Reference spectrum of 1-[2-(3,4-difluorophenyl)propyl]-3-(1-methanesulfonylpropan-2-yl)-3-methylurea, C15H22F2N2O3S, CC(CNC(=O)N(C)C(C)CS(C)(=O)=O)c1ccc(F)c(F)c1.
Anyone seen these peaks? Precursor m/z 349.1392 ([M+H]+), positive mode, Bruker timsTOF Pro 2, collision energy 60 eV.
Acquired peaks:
strong (>30%): 72.081 [C4H10N+] 95.016 [C2H7O2S+] 127.036 [C7H5F2+]
medium (5-30%): 152.075 [C5H14NO2S+]
weak (<5%): 97.012
